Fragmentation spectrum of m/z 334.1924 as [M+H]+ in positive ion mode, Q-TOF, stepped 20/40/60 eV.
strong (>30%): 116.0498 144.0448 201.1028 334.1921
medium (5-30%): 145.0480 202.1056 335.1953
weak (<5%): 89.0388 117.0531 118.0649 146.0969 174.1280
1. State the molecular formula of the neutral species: C21H23N3O
2. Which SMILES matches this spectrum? O=C(NCCCN1CCc2ccccc2C1)c1ccc2cc[nH]c2c1
